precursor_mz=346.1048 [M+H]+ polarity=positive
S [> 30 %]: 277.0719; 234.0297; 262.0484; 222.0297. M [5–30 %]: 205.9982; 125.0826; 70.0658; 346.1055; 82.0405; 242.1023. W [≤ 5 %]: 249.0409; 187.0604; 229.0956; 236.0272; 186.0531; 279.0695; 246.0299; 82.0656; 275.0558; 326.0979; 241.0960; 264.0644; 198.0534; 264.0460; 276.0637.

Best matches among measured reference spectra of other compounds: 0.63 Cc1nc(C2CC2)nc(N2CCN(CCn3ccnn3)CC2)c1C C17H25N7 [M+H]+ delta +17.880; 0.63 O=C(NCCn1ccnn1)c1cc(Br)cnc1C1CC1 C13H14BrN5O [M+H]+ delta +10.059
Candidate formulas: C9H21ClN5O5P (+1.9 ppm), C14H15ClF3N5 (+2.1 ppm), C14H12FN7O3 (-3.0 ppm), C13H16F5NO4 (-7.0 ppm); 78 CHNOPSFCl formulas within 10 ppm
Neutral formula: C14H15ClF3N5
Determine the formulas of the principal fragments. 277.0719 C12H13ClF3N2+; 262.0484 C11H10ClF3N2+; 234.0297 C10H8ClF3N+; 222.0297 C9H8ClF3N+; 205.9982 C8H4ClF3N+
Can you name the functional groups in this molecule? tertiary amine; aniline nitrogen; benzene ring; piperazine; trifluoromethyl; aryl chloride
Candidate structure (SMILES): FC(F)(F)c1ccc(N2CCN(Cc3nc[nH]n3)CC2)c(Cl)c1
MS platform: Bruker timsTOF Pro 2
Energy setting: 40 eV
Collision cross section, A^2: 179.8
